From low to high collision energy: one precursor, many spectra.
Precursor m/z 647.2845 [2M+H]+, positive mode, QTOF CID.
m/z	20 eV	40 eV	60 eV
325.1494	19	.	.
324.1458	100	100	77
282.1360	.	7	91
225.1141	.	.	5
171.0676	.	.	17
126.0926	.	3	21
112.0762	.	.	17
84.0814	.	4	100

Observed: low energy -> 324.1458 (C17H18N5O2+) base peak; high energy -> 84.0814 (C5H10N+) base peak.
Annotate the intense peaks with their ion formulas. 324.1458 C17H18N5O2+, 282.1360 C15H16N5O+, 171.0676 C9H7N4+, 126.0926 C7H12NO+, 112.0762 C6H10NO+, 84.0814 C5H10N+. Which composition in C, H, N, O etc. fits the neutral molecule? C17H17N5O2. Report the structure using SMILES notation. CC(=O)N1CCC(C)(c2nc(-c3ccc4nccnc4c3)no2)C1.
